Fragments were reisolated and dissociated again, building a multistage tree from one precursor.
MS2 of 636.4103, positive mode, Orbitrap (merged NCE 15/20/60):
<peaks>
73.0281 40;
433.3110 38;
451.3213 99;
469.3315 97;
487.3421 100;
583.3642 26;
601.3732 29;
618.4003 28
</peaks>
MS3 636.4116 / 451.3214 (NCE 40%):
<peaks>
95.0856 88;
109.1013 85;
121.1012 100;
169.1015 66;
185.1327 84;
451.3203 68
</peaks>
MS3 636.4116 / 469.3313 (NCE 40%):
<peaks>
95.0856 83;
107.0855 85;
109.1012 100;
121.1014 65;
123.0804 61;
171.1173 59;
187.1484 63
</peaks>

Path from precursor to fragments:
C35H58NO9+, minus C5H15NO6 gives C30H43O3+
C35H58NO9+, minus C5H13NO5 gives C30H45O4+
1. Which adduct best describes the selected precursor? [M+NH4]+
2. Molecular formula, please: C35H54O9
3. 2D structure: CC1CC2OC3(OC2C(C)(C)O)C1C1(C)CCC24CC25CCC(OC2OCC(O)C(O)C2O)C(C)(C)C5CC=C4C1(C)C3O
